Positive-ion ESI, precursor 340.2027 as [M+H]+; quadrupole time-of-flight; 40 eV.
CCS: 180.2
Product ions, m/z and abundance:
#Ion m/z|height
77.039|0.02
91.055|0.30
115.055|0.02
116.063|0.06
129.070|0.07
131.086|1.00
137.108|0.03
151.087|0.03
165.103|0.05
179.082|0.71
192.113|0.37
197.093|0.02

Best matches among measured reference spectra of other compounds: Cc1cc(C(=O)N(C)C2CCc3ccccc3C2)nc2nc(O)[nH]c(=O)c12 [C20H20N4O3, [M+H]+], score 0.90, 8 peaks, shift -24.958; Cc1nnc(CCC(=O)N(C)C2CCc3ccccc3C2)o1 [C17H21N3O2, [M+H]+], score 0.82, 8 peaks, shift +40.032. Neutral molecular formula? C20H25N3O2. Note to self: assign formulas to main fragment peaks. 192.113 C10H14N3O+; 179.082 C9H11N2O2+; 131.086 C10H11+; 129.070 C10H9+; 91.055 C7H7+. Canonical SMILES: CCc1n[nH]c(=O)c(C(=O)N(C)C2CCc3ccccc3C2)c1CC. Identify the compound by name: 5,6-diethyl-N-methyl-3-oxo-N-(1,2,3,4-tetrahydronaphthalen-2-yl)-2,3-dihydropyridazine-4-carboxamide.
